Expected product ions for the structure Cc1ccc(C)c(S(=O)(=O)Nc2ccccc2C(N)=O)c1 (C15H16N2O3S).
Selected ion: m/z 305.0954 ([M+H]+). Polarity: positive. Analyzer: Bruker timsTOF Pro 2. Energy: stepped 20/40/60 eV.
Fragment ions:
77.039 / 184, 79.054 / 177
92.026 / 135, 103.055 / 151
105.070 / 458, 119.037 / 361
120.044 / 232, 165.996 / 92
180.081 / 212, 208.076 / 173
209.084 / 256, 222.092 / 167
223.098 / 152, 224.108 / 626
288.069 / 999, 290.067 / 109
CCS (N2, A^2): 164.1
